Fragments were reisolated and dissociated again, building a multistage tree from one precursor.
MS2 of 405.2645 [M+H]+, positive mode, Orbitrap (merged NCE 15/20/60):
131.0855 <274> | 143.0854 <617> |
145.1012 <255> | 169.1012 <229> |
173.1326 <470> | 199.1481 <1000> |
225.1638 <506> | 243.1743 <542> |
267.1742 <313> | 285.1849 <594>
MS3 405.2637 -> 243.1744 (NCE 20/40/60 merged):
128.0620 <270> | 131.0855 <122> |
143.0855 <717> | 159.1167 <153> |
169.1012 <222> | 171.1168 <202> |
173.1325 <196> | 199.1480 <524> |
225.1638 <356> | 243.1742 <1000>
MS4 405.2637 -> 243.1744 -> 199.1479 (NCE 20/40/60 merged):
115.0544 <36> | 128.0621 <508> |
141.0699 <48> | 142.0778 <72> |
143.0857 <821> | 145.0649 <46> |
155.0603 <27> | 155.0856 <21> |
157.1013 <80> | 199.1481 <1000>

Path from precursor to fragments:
C24H37O5+ -(C7H14O4)-> C17H23O+ -(C2H4O)-> C15H19+
Elemental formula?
C24H36O5
How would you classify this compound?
Lactones / Delta valerolactones
SMILES:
C(CC1CC(O)CC(=O)O1)C1C(C)C=CC2=CC(C)CC(OC(=O)C(C)CC)C21
Annotated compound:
lovastatin
